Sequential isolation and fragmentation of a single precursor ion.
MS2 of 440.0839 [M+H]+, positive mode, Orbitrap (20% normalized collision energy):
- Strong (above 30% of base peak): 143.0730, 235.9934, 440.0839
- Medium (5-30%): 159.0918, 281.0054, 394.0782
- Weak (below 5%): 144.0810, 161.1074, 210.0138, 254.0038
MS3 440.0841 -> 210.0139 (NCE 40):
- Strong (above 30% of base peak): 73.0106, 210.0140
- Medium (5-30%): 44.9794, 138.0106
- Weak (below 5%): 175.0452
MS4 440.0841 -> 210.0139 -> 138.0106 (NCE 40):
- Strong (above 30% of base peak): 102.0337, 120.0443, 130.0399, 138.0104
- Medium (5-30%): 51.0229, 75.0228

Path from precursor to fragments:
C22H19ClN3O3S+ -(C12H10N2O3)-> C10H9ClNS+
1. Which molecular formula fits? C22H18ClN3O3S
2. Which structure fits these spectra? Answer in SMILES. Cc1nc(-c2ccccc2Cl)sc1C(=O)NC(Cc1c[nH]c2ccccc12)C(=O)O
